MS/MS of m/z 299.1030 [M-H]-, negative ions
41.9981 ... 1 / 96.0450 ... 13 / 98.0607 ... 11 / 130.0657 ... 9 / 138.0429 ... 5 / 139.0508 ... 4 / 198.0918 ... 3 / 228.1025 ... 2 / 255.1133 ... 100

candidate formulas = C12H20F3O3P (+0.2 ppm), C11H17ClN6O2 (+0.4 ppm), C11H16F4N2O3 (+1.9 ppm), C11H25ClN2OS2 (+2.0 ppm), C16H16N2O4 (-2.4 ppm); 20 CHNOPSFCl formulas within 5 ppm
formula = C16H16N2O4
neutral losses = CO2 (carbon dioxide) to 255.1133
smiles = Cc1noc(C)c1C(=O)NC1(C(=O)O)CCc2ccccc21
instrument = Orbitrap ID-X
collision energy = NCE 20
